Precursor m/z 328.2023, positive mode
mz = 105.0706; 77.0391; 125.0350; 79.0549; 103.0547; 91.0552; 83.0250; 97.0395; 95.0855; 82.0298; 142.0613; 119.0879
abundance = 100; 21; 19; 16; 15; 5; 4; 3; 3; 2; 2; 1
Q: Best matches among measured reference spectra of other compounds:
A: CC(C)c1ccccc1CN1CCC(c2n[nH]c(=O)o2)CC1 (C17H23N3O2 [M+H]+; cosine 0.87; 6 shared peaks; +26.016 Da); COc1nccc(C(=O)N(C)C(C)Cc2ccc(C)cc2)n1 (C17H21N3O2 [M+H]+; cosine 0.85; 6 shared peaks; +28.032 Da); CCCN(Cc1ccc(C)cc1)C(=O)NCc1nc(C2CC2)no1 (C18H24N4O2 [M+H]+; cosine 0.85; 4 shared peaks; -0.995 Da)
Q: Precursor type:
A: [M+H]+
Q: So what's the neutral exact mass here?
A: 327.1947
Q: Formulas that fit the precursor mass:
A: C19H25N3O2 (+1.1 ppm), C13H31Cl2N5 (-1.9 ppm), C16H29ClF3N (+2.9 ppm), C12H30FN5S2 (+7.2 ppm), C16H29N3O2S (-9.2 ppm); 27 CHNOPSFCl formulas within 10 ppm
Q: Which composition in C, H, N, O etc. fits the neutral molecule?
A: C19H25N3O2
Q: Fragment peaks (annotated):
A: 125.0350 C5H5N2O2+, 105.0706 C8H9+, 77.0391 C6H5+
Q: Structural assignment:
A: Cc1nnc(CC(=O)NCC2(c3ccccc3C)CCCCC2)o1
Q: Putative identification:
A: 2-(5-methyl-1,3,4-oxadiazol-2-yl)-N-{[1-(2-methylphenyl)cyclohexyl]methyl}acetamide
Q: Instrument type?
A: Bruker timsTOF Pro 2
Q: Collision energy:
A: 60 eV
Q: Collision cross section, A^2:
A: 179.2
